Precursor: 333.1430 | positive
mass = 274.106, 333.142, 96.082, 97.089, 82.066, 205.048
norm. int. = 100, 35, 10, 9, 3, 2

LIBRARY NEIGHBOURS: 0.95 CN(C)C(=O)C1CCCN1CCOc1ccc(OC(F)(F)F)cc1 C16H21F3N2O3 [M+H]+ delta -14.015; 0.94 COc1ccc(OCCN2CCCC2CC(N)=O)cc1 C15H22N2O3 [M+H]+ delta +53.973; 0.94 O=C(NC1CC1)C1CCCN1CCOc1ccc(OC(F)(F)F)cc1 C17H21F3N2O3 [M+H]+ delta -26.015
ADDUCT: [M+H]+
CANDIDATE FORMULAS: C11H25ClN2O7 (+2.1 ppm), C15H19F3N2O3 (+2.8 ppm), C15H22F2N2O2S (-3.9 ppm); 61 CHNOPSFCl formulas within 10 ppm
FORMULA: C15H19F3N2O3
SMILES: CNC(=O)C1CCCN1CCOc1ccc(OC(F)(F)F)cc1
INSTRUMENT: Bruker timsTOF Pro 2
COLLISION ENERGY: stepped 20/40/60 eV
